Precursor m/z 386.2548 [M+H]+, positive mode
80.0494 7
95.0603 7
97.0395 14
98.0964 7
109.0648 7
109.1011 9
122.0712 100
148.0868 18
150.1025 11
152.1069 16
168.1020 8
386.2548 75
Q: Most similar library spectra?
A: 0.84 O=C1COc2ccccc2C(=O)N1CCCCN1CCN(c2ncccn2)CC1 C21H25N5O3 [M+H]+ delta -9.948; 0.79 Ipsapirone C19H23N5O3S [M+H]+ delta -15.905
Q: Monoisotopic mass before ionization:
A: 385.2478
Q: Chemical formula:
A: C21H31N5O2
Q: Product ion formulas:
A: 152.1069 C9H14NO+, 150.1025 C8H12N3+, 148.0868 C8H10N3+, 122.0712 C6H8N3+, 109.1011 C8H13+
Q: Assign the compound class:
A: Organoheterocyclic compounds > Diazinanes > Piperazines
Q: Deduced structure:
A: O=C1CC2(CCCC2)CC(=O)N1CCCCN1CCN(c2ncccn2)CC1
Q: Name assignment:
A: buspirone
Q: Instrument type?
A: Orbitrap ID-X, MSn scans merged into one pseudo-MS2
Q: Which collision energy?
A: stepped or merged NCE 15/20/40/45/60
